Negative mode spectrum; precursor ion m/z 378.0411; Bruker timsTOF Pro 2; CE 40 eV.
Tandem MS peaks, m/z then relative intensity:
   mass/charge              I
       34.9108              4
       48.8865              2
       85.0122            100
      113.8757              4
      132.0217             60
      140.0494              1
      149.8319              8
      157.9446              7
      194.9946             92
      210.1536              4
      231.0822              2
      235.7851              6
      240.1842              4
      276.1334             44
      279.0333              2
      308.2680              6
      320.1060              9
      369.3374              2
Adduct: [M-H]-
Neutral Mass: 379.0481
Precursor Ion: C13H12ClF3N5OS-
Fragments: 194.9946 C6H3ClF3N2-
Formula: C13H13ClF3N5OS
Rdbe: 8
Groups: amide, aniline nitrogen, pyridine, trifluoromethyl, aryl chloride
Name: N-(2-{[3-chloro-5-(trifluoromethyl)pyridin-2-yl]amino}ethyl)-4-ethyl-1,2,3-thiadiazole-5-carboxamide
Smiles: CCc1nnsc1C(=O)NCCNc1ncc(C(F)(F)F)cc1Cl
